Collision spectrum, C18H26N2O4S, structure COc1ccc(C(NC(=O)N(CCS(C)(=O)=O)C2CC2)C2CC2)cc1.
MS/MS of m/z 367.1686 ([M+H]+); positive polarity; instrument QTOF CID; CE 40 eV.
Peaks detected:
# large [over 30%]
161.097 [C11H13O+]
# medium [5 to 30%]
91.055 [C7H7+] 107.050 [C7H7O+] 119.050 [C8H7O+] 121.065 [C8H9O+] 129.070 [C10H9+] 133.065 [C9H9O+] 146.073 [C10H10O+]
# small [up to 5%]
105.070 [C8H9+] 128.062 [C10H8+] 130.078 [C10H10+] 131.050 [C9H7O+] 131.086 [C10H11+] 162.059 [C6H12NO2S+] 164.074 [C6H14NO2S+]
CCS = 185.5
